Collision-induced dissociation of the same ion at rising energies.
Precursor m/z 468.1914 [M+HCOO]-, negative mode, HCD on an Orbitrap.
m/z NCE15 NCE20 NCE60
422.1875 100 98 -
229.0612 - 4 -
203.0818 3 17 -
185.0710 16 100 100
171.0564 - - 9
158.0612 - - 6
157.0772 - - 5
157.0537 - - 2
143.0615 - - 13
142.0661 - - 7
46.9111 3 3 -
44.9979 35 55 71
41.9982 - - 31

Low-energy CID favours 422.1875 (C27H24N3O2-), whereas high-energy CID favours 185.0710 (C11H9N2O-).
From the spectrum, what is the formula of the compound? C27H25N3O2. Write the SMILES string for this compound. O=C(Cn1cnc(-c2ccccc2)cc1=O)NCCC(c1ccccc1)c1ccccc1.
